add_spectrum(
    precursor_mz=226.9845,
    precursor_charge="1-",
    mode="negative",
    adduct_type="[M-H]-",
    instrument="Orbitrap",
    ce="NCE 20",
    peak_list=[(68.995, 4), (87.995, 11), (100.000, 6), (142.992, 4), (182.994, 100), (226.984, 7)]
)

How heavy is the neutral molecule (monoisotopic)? 227.9913
Formulas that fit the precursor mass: C6H4ClF3N2O2 (+1.9 ppm), C6H9FO4S2 (-3.7 ppm), C11H7Cl2F (+3.9 ppm); 9 CHNOPSFCl formulas within 5 ppm
Proposed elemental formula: C6H4ClF3N2O2
Determine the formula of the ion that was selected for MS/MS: C6H3ClF3N2O2-
Formula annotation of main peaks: 182.994 C5H3ClF3N2-; 68.995 CF3-
What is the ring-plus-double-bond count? 4
Putative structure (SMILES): Cn1nc(C(=O)O)c(Cl)c1C(F)(F)F
